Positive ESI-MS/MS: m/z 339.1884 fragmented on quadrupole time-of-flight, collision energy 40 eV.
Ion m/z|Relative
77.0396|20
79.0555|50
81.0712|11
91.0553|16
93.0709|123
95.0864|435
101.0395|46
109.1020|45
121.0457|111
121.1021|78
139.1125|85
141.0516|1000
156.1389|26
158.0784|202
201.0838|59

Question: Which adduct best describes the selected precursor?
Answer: [M+H]+
Question: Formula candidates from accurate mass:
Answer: C11H24F2N8S (-0.4 ppm), C18H24F2N2O2 (+1.6 ppm), C23H27Cl (+2.9 ppm), C16H29F2O3P (-3.3 ppm), C15H28F2N2O2S (-8.4 ppm); 35 CHNOPSFCl formulas within 10 ppm
Question: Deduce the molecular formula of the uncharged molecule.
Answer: C18H24F2N2O2
Question: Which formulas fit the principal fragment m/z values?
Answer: 201.0838 C9H11F2N2O+; 158.0784 C8H10F2N+; 141.0516 C8H7F2+; 139.1125 C9H15O+; 109.1020 C8H13+; 95.0864 C7H11+
Question: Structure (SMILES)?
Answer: O=C(NCCc1cc(F)ccc1F)NC1CCCC12CCOCC2
Question: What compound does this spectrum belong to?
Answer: 1-[2-(2,5-difluorophenyl)ethyl]-3-{8-oxaspiro[4.5]decan-1-yl}urea
